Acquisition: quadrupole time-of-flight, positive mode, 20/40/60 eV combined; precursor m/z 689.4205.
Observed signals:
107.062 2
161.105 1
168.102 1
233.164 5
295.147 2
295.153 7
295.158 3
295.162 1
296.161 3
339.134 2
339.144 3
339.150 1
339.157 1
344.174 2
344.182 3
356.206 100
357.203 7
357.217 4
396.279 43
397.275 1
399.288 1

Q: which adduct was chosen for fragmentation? [2M+Na]+. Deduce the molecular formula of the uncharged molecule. C17H27N5O2. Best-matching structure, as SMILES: CC(=O)N(C1CCC1)C1CCCN(C(=O)Nc2ccnn2C)CC1.
